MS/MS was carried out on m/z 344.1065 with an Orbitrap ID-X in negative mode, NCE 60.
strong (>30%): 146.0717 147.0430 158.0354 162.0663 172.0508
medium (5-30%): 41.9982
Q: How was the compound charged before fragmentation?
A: [M-H]-
Q: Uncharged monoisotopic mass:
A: 345.1147
Q: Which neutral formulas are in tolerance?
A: C13H23F3NO2PS (-0.4 ppm), C17H19N3O3S (-2.7 ppm), C9H18ClF2N7O3 (+2.9 ppm), C15H13F2N7O (-3.4 ppm), C10H24N3O6PS (+4.2 ppm); 37 CHNOPSFCl formulas within 5 ppm
Q: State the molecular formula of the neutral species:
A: C17H19N3O3S
Q: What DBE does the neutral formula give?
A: 10
Q: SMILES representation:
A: CC(C(=O)Nc1ccc2c(c1)N(C)S(=O)(=O)N2C)c1ccccc1
